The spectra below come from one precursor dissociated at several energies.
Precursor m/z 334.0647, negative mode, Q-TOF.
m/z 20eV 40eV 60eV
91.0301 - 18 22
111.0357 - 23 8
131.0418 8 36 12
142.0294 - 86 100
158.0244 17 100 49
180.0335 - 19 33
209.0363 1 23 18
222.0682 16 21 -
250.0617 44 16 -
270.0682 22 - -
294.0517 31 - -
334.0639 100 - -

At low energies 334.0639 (C15H10F2N3O4-) dominates the spectrum; 142.0294 (C9H4NO-) does so at high energies.
1. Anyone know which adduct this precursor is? [M-H]-
2. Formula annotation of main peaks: 294.0517 C15H8N3O4-, 270.0682 C14H9FN3O2-, 250.0617 C14H8N3O2-, 158.0244 C9H4NO2-, 142.0294 C9H4NO-, 131.0418 C5H5F2N2-, 111.0357 C5H4FN2-, 91.0301 C5H3N2-
3. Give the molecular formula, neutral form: C15H11F2N3O4
4. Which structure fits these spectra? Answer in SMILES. Cn1ncc(C(=O)Nc2ccc3oc(C(=O)O)cc3c2)c1C(F)F
5. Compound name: 5-[5-(difluoromethyl)-1-methyl-1H-pyrazole-4-amido]-1-benzofuran-2-carboxylic acid
